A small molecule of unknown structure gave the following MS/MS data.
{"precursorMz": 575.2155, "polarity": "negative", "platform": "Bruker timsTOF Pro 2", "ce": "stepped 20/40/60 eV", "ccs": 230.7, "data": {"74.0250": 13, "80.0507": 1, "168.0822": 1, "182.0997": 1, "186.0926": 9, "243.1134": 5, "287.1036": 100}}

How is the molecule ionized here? [2M-H]-
Molecular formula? C15H16N2O4
Resolved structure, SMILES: Cc1nc(CCC(=O)NCC(=O)O)oc1-c1ccccc1
Known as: 2-[3-(4-methyl-5-phenyl-1,3-oxazol-2-yl)propanamido]acetic acid
